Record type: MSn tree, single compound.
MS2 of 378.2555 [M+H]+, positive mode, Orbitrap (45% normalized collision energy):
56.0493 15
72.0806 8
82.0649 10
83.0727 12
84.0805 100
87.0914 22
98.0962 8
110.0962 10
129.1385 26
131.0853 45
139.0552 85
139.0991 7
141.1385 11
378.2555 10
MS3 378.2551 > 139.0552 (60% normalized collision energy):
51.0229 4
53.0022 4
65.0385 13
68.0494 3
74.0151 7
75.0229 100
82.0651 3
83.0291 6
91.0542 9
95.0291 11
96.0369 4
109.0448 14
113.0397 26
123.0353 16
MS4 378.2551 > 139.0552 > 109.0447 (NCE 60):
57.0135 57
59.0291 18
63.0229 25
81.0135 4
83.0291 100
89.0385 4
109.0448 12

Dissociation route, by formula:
C21H33FN3O2+ -(C13H25N3O)-> C8H8FO+ -(CH2O)-> C7H6F+
Which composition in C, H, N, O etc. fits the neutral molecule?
C21H32FN3O2
SMILES:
C1CC(N2CCN(C(C)C)CC2)CCN1C(=O)C(C)Oc1cccc(F)c1
